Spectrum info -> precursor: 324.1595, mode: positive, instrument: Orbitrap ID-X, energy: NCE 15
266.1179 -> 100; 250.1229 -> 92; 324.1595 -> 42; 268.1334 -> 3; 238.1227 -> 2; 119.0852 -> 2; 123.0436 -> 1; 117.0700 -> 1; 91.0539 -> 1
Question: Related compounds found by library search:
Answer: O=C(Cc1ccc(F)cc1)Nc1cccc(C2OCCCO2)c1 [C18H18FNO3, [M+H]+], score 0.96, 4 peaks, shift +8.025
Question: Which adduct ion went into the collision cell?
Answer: [M+H]+
Question: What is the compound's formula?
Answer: C20H21NO3
Question: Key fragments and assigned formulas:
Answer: 266.1179 C17H16NO2+; 250.1229 C17H16NO+
Question: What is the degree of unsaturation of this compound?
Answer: 11
Question: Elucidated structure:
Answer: O=C(Nc1cccc(C2OCCCO2)c1)C1(c2ccccc2)CC1
Question: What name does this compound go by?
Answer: N-[3-(1,3-dioxan-2-yl)phenyl]-1-phenylcyclopropanecarboxamide
